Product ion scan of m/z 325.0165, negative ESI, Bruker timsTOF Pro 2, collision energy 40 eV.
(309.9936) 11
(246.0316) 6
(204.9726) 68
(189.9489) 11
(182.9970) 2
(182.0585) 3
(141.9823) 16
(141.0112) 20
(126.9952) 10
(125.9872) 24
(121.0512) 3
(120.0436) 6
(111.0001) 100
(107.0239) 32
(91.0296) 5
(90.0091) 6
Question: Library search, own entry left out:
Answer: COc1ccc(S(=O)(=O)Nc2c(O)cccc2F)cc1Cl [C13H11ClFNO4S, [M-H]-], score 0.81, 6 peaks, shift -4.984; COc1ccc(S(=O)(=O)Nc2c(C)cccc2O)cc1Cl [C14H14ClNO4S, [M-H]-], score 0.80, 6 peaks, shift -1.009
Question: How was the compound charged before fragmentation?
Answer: [M-H]-
Question: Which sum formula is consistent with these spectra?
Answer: C12H11ClN4O3S
Question: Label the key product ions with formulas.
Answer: 309.9936 C11H7ClN4O3S-, 204.9726 C7H6ClO3S-, 141.0112 C7H6ClO-, 126.9952 C6H4ClO-, 111.0001 C6H4Cl-, 91.0296 C5H3N2-, 90.0091 C4N3-
Question: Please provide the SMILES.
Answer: COc1ccc(S(=O)(=O)Nc2[nH]nc(C)c2C#N)cc1Cl
Question: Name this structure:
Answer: 3-chloro-N-(4-cyano-3-methyl-1H-pyrazol-5-yl)-4-methoxybenzene-1-sulfonamide
